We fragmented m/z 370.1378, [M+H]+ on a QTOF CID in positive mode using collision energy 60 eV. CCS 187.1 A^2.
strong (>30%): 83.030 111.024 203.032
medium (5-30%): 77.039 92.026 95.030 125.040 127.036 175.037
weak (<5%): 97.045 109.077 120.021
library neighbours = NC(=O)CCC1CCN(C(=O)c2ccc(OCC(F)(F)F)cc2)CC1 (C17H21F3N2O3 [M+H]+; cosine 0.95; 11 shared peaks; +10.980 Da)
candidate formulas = C17H18F3N3O3 (+1.3 ppm), C14H19F4N3O4 (-1.7 ppm), C22H18F3NO (-9.6 ppm); 94 CHNOPSFCl formulas within 10 ppm
formula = C17H18F3N3O3
fragments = 203.032 C9H6F3O2+, 175.037 C8H6F3O+, 127.036 C7H5F2+, 83.030 C2H5F2O+
rdbe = 9
smiles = N(C(=O)c1ccc(OCC(F)(F)F)cc1)C1(c2noc(C)n2)CCCC1
